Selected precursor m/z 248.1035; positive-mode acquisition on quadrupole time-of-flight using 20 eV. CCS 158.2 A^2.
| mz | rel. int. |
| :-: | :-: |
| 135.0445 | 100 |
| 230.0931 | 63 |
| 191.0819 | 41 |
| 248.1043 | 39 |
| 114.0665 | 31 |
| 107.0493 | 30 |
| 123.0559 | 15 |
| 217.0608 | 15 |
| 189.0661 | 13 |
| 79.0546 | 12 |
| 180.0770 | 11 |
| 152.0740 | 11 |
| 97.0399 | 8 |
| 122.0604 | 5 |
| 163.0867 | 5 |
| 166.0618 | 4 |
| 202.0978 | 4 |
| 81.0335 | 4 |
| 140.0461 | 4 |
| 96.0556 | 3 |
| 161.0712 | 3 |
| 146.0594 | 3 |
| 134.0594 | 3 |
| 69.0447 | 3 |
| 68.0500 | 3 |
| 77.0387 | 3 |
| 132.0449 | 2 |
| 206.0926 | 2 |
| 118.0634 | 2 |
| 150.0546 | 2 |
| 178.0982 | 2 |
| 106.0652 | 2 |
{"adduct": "[M+H]+", "formula": "C12H13N3O3", "smiles": "CNC(=O)Cc1noc(C2CC2c2ccco2)n1"}
